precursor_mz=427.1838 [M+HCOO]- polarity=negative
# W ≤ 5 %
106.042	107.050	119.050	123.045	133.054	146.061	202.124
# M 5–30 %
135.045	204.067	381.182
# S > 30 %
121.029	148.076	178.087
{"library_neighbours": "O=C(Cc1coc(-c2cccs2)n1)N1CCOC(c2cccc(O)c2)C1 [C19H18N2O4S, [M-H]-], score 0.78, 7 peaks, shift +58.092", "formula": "C22H26N2O4", "fragments": "204.067 C11H10NO3-; 178.087 C10H12NO2-; 148.076 C9H10NO-; 135.045 C8H7O2-; 121.029 C7H5O2-", "smiles": "O=C(NCc1ccccc1OCC1CC1)N1CCOC(c2cccc(O)c2)C1", "instrument": "Bruker timsTOF Pro 2", "collision_energy": "40 eV", "ccs": "200.8"}
